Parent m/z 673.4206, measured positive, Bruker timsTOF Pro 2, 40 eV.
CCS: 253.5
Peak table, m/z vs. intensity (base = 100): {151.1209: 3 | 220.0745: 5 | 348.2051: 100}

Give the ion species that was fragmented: [2M+Na]+. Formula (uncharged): C20H27N3O. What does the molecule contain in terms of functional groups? tertiary amine; urea; benzene ring; pyrrolidine. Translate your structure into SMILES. CN(C)CC1CCN(C(=O)NCCc2ccc3ccccc3c2)C1.
